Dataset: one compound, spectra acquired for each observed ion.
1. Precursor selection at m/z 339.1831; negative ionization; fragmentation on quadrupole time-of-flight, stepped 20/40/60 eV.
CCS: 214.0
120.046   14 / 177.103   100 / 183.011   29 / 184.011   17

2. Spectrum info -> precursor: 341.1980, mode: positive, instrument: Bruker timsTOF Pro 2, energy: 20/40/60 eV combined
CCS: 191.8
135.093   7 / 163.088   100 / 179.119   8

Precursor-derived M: 340.1904 from 339.1831 as [M-H]-; 340.1907 from 341.1980 as [M+H]+.
FORMULA: C19H24N4O2
FRAGMENTS: from the [M-H]- precursor, 177.103 C10H13N2O-; 120.046 C7H6NO-
SMILES: Cc1cc(C)c(NC(=O)N2CCN(c3ccccc3O)CC2)c(C)n1
